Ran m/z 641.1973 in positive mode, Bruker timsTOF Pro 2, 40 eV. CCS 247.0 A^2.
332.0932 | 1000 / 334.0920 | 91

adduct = [2M+Na]+
formula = C15H19NO4S
fragments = 332.0932 C15H19NNaO4S+
